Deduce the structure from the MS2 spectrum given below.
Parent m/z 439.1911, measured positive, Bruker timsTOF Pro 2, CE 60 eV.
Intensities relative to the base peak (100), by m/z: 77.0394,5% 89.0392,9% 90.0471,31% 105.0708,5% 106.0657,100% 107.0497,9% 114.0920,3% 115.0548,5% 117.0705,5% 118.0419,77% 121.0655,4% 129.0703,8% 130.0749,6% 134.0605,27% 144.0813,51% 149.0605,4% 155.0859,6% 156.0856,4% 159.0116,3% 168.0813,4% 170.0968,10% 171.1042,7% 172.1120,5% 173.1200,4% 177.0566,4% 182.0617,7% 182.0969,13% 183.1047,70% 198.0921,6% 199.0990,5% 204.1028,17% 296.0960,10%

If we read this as [M+H]+, the neutral should be 439.1911 - 1.0073 = 438.1838 Da.
193 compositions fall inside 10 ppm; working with C21H30N2O6S (+3.1 ppm; RDBE 8).
Annotated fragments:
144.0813 C10H10N+, loss of C11H21NO6S
134.0605 C8H8NO+, loss of C13H23NO5S
118.0419 C8H6O+, loss of C13H25N2O5S
106.0657 C7H8N+, loss of C14H23NO6S
90.0471 C7H6+, loss of C14H25N2O6S
Bond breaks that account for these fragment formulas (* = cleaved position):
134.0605 *Cc1ccc(C(=O)N*)cc1
118.0419 *Cc1ccc(C(*)=O)cc1
90.0471 *Cc1ccc(*)cc1
The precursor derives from methyl 4-{4-[(2,6-dimethylmorpholin-4-yl)methyl]benzamido}-1,1-dioxo-1lambda6-thiane-4-carboxylate (C21H30N2O6S), SMILES COC(=O)C1(NC(=O)c2ccc(CN3CC(C)OC(C)C3)cc2)CCS(=O)(=O)CC1.
